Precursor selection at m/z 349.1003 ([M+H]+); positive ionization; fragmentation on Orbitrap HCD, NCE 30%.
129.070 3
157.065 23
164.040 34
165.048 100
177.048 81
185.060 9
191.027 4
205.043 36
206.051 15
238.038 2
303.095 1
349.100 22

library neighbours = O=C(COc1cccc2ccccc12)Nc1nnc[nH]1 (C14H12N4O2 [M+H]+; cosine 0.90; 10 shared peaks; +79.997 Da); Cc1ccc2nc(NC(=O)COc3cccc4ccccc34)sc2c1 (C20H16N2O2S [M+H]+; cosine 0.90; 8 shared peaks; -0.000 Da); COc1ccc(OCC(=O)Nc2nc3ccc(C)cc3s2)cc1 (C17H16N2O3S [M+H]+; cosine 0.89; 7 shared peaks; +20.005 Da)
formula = C20H16N2O2S
precursor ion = C20H17N2O2S+
smiles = Cc1cccc2sc(NC(=O)COc3ccc4ccccc4c3)nc12
name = N-(4-methylbenzo[d]thiazol-2-yl)-2-(naphthalen-2-yloxy)acetamide
